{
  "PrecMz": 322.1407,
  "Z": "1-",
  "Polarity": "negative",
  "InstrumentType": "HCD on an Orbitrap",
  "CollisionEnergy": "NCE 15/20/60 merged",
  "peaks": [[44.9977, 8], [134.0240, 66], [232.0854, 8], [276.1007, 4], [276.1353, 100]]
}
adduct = [M+HCOO]-
neutral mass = 277.1426
fragments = 276.1353 C14H18N3O3-; 232.0854 C12H12N2O3-
neutral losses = CH2O2 (formic acid from the adduct) to 276.1353
formula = C14H19N3O3
smiles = NCCOc1ccc(NC(=O)C2CCC(=O)NC2)cc1
